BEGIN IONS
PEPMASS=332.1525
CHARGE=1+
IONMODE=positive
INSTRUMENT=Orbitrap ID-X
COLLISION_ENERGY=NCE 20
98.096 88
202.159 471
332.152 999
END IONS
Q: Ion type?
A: [M+H]+
Q: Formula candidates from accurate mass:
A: C18H22ClN3O (+0.3 ppm), C12H23F2NO7 (+2.9 ppm), C15H23ClFN3O2 (-3.2 ppm); 21 CHNOPSFCl formulas within 5 ppm
Q: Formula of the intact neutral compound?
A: C18H22ClN3O
Q: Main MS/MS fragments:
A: 202.159 C14H20N+, 98.096 C6H12N+
Q: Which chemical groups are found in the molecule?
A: tertiary amine, benzene ring, piperidine, pyrimidine, aryl chloride
Q: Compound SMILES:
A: C(CCN1CCC(Oc2ncc(Cl)cn2)CC1)c1ccccc1
